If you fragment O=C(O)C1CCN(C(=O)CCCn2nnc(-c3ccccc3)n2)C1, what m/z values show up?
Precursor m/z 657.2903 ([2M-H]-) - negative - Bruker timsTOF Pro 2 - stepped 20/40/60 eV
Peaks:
- strong, >30%: 328.142 [C16H18N5O3-]
- medium, 5-30%: 114.056 [C5H8NO2-]	145.052 [C7H5N4-]	203.083	300.135
- weak, <5%: 117.045
Collision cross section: 250.3
